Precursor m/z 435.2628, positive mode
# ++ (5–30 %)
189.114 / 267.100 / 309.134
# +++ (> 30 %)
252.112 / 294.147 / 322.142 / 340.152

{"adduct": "[M+H]+", "formula": "C23H30N8O", "smiles": "CN(C)C(=O)c1cc2cnc(Nc3ccc(N4CCNCC4)cn3)nc2n1C1CCCC1", "name": "Ribociclib", "instrument": "Orbitrap ID-X", "collision_energy": "NCE 60%"}
